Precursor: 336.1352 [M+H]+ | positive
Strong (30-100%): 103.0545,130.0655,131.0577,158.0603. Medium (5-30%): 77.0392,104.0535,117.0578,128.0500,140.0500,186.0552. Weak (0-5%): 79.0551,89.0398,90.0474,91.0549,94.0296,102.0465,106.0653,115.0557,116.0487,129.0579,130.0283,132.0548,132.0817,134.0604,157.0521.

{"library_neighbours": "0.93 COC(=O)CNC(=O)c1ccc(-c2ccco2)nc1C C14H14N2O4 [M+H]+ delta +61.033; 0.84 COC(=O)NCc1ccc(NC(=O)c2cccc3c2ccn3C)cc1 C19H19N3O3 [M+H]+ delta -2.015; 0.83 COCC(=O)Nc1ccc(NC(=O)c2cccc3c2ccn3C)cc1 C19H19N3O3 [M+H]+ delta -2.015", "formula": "C19H17N3O3", "smiles": "o1cccc1-c1ccc(C(=O)Nc2cccc(C(N)=O)c2C)c(C)n1", "instrument": "Bruker timsTOF Pro 2", "collision_energy": "60 eV", "ccs": "178.7"}
